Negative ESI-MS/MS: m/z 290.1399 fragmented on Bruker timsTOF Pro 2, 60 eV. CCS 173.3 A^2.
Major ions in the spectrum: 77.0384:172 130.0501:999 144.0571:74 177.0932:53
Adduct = [M-H]-
Formula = C16H21NO4
Smiles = CC(C)(CC(=O)N1CCOCC1C(=O)O)c1ccccc1
